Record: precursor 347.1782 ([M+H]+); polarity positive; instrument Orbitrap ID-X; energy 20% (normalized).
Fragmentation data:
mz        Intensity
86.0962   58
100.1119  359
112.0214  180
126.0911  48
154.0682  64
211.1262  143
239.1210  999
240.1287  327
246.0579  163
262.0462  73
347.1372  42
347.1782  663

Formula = C19H26N2O2S
Smiles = CCCN(CCC)C(=O)c1sc(COc2ccc(C)cc2)nc1C
